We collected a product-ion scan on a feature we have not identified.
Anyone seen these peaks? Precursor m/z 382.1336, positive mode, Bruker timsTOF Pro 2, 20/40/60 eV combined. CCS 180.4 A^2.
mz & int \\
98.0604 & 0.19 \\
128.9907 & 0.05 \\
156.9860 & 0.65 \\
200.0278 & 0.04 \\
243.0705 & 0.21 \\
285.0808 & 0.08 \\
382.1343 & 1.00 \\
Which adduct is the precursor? [M+H]+. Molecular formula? C18H21ClFN3O3. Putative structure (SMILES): O=C1CCCC(CC(=O)N2CCN(C(=O)c3ccc(Cl)cc3F)CC2)N1.
